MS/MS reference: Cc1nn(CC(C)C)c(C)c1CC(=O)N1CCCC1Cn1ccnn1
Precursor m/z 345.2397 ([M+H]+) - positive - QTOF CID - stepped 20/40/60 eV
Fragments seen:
strong (>30%): 345.241 276.208 165.139 109.077
medium (5-30%): 193.134 84.082
CCS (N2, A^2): 178.0
